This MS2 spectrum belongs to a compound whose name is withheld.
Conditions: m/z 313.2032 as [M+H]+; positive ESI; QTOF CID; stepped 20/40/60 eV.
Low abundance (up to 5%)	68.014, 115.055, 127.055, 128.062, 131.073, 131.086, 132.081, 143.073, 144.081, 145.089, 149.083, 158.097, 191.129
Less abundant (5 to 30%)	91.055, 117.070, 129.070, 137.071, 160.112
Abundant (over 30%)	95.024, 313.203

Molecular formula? C18H24N4O
What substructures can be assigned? amide, tertiary amine, benzene ring, pyrrolidine, imidazole
Annotation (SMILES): CC(C)n1cnc(C(=O)NC2CN(C)CC2c2ccccc2)c1
Name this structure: N-(1-methyl-4-phenylpyrrolidin-3-yl)-1-(propan-2-yl)-1H-imidazole-4-carboxamide
